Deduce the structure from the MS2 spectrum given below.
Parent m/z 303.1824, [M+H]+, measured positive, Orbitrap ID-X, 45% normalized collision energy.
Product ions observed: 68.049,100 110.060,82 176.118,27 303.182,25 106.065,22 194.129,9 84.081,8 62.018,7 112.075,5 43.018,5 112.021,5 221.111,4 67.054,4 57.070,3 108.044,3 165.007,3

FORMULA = C16H22N4O2
SMILES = Cc1noc(C)c1CN1CCCC(c2nc(C3CC3)no2)C1
NAME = 3-(3-cyclopropyl-1,2,4-oxadiazol-5-yl)-1-[(3,5-dimethyl-1,2-oxazol-4-yl)methyl]piperidine
